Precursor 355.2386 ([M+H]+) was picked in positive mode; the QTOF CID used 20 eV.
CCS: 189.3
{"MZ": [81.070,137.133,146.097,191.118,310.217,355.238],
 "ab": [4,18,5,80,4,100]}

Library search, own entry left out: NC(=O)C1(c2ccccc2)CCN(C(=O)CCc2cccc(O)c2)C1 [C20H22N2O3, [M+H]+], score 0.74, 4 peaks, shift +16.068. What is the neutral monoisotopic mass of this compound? 354.2307. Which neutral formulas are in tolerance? C22H30N2O2 (+1.7 ppm), C14H34N4O4S (+3.5 ppm), C15H35N2O5P (+8.4 ppm); 32 CHNOPSFCl formulas within 10 ppm. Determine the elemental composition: C22H30N2O2. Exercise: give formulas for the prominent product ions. 191.118 C11H15N2O+, 146.097 C10H12N+, 137.133 C10H17+. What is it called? 1-(decahydronaphthalene-1-carbonyl)-3-phenylpyrrolidine-3-carboxamide. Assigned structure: C(=O)(C1CCCC2CCCCC21)N1CCC(C(N)=O)(c2ccccc2)C1.
